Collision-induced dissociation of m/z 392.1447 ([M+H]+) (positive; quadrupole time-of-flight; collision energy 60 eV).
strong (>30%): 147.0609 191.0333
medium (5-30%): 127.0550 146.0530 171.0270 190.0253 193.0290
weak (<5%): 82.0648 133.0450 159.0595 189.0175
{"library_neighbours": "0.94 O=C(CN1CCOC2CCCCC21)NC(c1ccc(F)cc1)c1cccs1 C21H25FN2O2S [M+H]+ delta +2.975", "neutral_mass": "391.1366", "formula": "C19H22FN3O3S", "rdbe": "10", "name": "2-[3-(carbamoylmethoxy)pyrrolidin-1-yl]-N-[(4-fluorophenyl)(thiophen-2-yl)methyl]acetamide", "smiles": "NC(=O)COC1CCN(CC(=O)NC(c2ccc(F)cc2)c2cccs2)C1"}
